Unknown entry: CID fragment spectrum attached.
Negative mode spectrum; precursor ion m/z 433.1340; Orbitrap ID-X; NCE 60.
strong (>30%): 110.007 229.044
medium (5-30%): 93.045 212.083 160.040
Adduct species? [M-H]-. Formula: C23H22N4O3S. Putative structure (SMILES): O=C(CNC(=O)c1ccccc1)NCCSc1ccc(C(=O)Nc2ccccc2)cn1. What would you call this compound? N-PHENYL-6-({2-[2-(PHENYLFORMAMIDO)ACETAMIDO]ETHYL}SULFANYL)PYRIDINE-3-CARBOXAMIDE.
